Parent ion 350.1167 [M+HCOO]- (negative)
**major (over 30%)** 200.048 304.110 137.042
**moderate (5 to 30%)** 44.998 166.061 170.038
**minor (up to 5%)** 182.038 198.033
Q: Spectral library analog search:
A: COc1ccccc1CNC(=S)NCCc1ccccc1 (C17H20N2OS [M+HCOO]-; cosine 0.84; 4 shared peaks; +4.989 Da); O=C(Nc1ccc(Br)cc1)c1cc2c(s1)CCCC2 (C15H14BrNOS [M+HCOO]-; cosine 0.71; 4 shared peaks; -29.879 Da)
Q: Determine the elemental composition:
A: C15H19N3O2S
Q: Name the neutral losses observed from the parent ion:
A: CH2O2 (formic acid from the adduct) to 304.110
Q: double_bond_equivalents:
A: 8
Q: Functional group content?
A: amide, alcohol, thioether, benzene ring, imidazole
Q: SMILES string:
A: c1cccc(CSc2ncc(CO)n2CC(=O)NC)c1C
Q: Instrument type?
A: Orbitrap ID-X
Q: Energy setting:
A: NCE 15
